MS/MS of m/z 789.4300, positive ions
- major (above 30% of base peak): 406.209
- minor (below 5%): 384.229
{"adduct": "[2M+Na]+", "formula": "C22H29N3O3", "precursor_ion": "C44H58N6NaO6+", "instrument": "Bruker timsTOF Pro 2", "collision_energy": "stepped 20/40/60 eV", "ccs": "276.1"}
